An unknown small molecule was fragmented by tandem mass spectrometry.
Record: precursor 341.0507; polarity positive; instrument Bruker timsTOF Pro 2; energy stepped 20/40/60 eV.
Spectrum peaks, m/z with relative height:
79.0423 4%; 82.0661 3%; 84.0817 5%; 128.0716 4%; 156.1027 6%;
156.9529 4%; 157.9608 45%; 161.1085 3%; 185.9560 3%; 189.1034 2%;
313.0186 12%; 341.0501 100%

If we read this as [M+H]+, the neutral should be 341.0507 - 1.0073 = 340.0434 Da.
Elemental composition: C14H17BrN2O3, +3.4 ppm, RDBE 7.
So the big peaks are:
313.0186 C12H14BrN2O3+, loss of ethylene (C2H4)
157.9608 C5H5BrN+, loss of C9H13NO3
156.9529 C5H4BrN+, loss of C9H14NO3
156.1027 C8H14NO2+, loss of C6H4BrNO
128.0716 C6H10NO2+, loss of C8H8BrNO
84.0817 C5H10N+, loss of C9H8BrNO3; tetrahydropyridinium (piperidine type)
79.0423 C5H5N+, loss of C9H13BrNO3
Thus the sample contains ethyl 1-(3-bromopyridine-4-carbonyl)piperidine-2-carboxylate (C14H17BrN2O3), drawn as CCOC(=O)C1CCCCN1C(=O)c1ccncc1Br.
